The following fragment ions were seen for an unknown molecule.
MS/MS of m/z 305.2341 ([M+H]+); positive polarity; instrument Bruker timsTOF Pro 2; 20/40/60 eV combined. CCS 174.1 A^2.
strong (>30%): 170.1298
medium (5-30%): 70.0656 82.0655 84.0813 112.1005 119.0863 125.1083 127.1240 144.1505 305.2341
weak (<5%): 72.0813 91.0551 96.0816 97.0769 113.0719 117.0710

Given [M+H]+, one obtains M = 305.2341 - 1.0073 = 304.2268 Da.
Tolerance 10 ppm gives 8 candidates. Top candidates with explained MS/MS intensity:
C17H28N4O +1.7 ppm, 100%
C14H29FN4O2 -2.1 ppm, 94%
C10H25FN10 +6.8 ppm, 92%
C14H32N4OS -9.4 ppm, 94%
Taking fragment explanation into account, C17H28N4O ranks highest (+1.7 ppm; RDBE 6).
Interpreting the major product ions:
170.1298 C8H16N3O+, loss of C9H13N
144.1505 C7H18N3+, loss of C10H11NO
127.1240 C7H15N2+, loss of C10H14N2O
119.0863 C9H11+, loss of C8H18N4O
112.1005 C6H12N2+, loss of C11H17N2O
84.0813 C5H10N+, loss of C12H19N3O
82.0655 C5H8N+, loss of C12H21N3O
Annotated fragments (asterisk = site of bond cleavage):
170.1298 *C(=O)NCC1CN(C)CCN1C
144.1505 *NCC1CN(C)CCN1C
127.1240 *CC1CN(C)CCN1C
119.0863 *Cc1ccccc1CC
Output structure c1cccc(CC)c1CNC(=O)NCC1CN(C)CCN1C, formula C17H28N4O.
